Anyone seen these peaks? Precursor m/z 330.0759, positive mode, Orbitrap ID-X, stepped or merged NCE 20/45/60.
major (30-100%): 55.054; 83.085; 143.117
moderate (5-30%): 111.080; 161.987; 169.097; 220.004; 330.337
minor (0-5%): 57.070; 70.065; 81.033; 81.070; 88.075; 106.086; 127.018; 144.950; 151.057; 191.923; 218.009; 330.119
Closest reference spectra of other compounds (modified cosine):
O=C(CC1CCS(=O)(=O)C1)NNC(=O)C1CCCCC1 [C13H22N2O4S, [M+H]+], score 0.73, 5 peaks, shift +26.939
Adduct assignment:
[M+H]+
Formula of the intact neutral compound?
C14H17Cl2N3O2
Name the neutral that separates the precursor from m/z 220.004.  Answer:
C7H10O
Any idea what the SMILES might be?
O=C(NNC(=O)C1CCCCC1)Nc1ccc(Cl)c(Cl)c1
